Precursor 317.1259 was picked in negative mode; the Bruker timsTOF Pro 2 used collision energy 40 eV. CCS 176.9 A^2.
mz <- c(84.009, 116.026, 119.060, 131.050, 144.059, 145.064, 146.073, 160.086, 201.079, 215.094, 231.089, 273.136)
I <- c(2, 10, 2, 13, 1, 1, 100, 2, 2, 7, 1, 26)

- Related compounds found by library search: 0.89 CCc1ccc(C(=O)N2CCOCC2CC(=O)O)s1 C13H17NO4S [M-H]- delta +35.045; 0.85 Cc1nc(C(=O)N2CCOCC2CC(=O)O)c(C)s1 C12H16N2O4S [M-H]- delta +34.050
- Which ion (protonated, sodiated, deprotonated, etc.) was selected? [M-H]-
- Exact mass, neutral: 318.1328
- Formulas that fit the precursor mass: C15H24ClFN2S (-0.3 ppm), C15H18N4O4 (+1.2 ppm), C9H24Cl2N6O2 (-1.9 ppm), C13H23FN4S2 (-5.2 ppm), C15H21ClF2N2O (+6.7 ppm); 44 CHNOPSFCl formulas within 10 ppm
- Which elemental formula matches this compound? C15H18N4O4
- Calculated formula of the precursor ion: C15H17N4O4-
- Candidate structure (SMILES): c1nn(C)c2nc(C)cc(C(=O)N3CCOCC3CC(=O)O)c12
- What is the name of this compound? 2-(4-{1,6-dimethyl-1H-pyrazolo[3,4-b]pyridine-4-carbonyl}morpholin-3-yl)acetic acid
